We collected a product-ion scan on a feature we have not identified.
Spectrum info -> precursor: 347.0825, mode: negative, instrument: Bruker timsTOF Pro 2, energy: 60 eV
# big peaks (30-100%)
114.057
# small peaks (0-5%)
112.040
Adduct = [M-H]-
Fragments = 114.057 C5H8NO2-
Formula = C15H16N4O4S
Groups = carboxylic acid; methoxy; urea; benzene ring; pyrrolidine
Smiles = N1(C(=O)Nc2nnc(-c3ccccc3OC)s2)CCC(C(=O)O)C1
